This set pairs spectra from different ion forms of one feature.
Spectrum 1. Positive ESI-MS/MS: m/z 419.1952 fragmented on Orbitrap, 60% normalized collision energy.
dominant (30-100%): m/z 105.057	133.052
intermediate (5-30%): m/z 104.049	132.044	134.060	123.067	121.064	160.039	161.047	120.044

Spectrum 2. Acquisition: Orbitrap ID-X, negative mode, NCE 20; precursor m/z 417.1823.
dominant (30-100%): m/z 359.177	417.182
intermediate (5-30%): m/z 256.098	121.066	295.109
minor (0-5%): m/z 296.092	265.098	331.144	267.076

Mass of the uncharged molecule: 418.1879 from 419.1952 as [M+H]+, 418.1896 from 417.1823 as [M-H]-.
Anyone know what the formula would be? C25H26N2O4. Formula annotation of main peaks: from the [M-H]- precursor, 359.177 C23H23N2O2-, 296.092 C17H14NO4-, 295.109 C17H15N2O3-, 121.066 C8H9O-. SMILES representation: CCOc1ccccc1NC(=O)c1cccc(NC(=O)COc2c(C)cccc2C)c1.
